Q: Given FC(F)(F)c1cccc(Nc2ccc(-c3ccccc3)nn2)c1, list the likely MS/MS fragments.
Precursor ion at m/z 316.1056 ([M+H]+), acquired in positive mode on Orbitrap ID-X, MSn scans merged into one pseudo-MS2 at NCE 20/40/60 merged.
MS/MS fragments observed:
(95.0490 7),(105.0446 3),(128.0494 4),(128.0619 2),(145.0259 6),(145.0759 2),(155.0602 9),(173.0323 3),(173.0510 2),(193.0573 4),(196.0369 5),(223.0478 11),(246.1027 2),(276.0933 5),(296.0996 3),(316.1055 100)
